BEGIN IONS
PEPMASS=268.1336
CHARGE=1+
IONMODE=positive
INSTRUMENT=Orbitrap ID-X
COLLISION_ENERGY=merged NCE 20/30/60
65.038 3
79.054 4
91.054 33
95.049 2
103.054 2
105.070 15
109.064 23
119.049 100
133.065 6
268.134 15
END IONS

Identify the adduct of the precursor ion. [M+H]+
Possible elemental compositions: C8H19FN5O2P (+1.1 ppm), C17H17NO2 (+1.5 ppm), C14H18FNO3 (-2.8 ppm), C7H15F2N7O2 (+3.0 ppm), C9H21N3O4S (+3.9 ppm); 10 CHNOPSFCl formulas within 5 ppm
Neutral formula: C17H17NO2
Label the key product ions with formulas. 133.065 C9H9O+, 119.049 C8H7O+, 109.064 C7H9O+, 105.070 C8H9+, 91.054 C7H7+, 79.054 C6H7+
Identify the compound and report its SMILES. c1ccc2c(c1)CC(NC(=O)c1cccc(C)c1)CO2
